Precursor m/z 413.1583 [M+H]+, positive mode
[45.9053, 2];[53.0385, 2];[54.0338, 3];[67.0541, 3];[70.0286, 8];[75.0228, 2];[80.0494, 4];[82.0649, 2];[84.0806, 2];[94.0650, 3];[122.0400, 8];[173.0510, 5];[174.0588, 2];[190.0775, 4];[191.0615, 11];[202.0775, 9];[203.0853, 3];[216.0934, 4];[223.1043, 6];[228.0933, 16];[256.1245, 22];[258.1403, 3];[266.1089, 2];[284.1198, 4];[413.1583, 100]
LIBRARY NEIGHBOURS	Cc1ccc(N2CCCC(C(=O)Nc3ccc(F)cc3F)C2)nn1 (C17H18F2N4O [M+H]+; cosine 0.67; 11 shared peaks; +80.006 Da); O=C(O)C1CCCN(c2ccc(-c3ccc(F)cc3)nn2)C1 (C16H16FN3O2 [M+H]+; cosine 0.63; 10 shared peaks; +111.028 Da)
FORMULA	C22H19F3N4O
FRAGMENTS	256.1245 C15H15FN3+, 228.0933 C13H11FN3+, 223.1043 C12H13F2N2+, 202.0775 C11H9FN3+, 191.0615 C10H8FN2O+, 173.0510 C10H6FN2+, 122.0400 C7H5FN+, 70.0286 C3H4NO+
SMILES	O=C(Nc1cc(F)cc(F)c1)C1CCCN(c2ccnc(-c3ccc(F)cc3)n2)C1
INSTRUMENT	Orbitrap ID-X, MSn scans merged into one pseudo-MS2
COLLISION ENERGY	merged NCE 20/40/60
